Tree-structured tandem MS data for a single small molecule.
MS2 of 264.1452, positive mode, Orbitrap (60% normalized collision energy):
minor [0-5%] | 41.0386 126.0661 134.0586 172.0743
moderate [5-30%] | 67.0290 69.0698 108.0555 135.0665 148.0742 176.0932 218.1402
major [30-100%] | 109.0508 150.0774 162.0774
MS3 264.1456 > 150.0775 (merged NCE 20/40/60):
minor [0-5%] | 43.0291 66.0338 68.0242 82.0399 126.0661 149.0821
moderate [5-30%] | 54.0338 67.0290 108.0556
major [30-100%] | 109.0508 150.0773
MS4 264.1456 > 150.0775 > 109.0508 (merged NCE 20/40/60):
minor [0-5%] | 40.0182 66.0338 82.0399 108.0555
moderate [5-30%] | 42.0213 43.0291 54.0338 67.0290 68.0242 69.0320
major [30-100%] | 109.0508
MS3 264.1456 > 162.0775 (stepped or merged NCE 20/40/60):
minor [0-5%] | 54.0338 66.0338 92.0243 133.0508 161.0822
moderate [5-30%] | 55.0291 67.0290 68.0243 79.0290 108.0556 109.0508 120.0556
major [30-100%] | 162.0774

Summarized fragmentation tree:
C12H18N5O2+ -(C6H10O2)-> C6H8N5+ -(C2H3N)-> C4H5N4+
C12H18N5O2+ -(C5H10O2)-> C7H8N5+
- Precursor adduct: [M+H]+
- Identify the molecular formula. C12H17N5O2
- Give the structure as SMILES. CCCCC(Nc1cc(C)nc2ncnn12)C(=O)O
